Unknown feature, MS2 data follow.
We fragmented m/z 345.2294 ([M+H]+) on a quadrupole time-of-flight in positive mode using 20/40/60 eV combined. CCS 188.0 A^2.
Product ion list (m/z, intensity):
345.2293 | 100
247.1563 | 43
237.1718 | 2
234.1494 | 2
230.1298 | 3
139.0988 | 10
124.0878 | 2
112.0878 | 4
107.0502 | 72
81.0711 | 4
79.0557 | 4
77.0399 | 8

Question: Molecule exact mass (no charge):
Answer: 344.2212
Question: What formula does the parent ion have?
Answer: C19H29N4O2+
Question: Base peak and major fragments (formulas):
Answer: 247.1563 C13H19N4O+; 139.0988 C6H11N4+; 107.0502 C7H7O+
Question: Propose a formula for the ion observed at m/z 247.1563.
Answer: C13H19N4O+
Question: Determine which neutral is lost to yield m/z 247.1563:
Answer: C6H10O
Question: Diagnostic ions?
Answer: 77.0399 = phenyl
Question: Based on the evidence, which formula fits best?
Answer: C19H28N4O2
Question: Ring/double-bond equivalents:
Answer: 8
Question: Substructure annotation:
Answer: phenol, alcohol, tertiary amine, benzene ring
Question: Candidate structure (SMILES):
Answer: CC(C)c1nc(CN(Cc2cccc(O)c2)C2CCC(O)CC2)n[nH]1
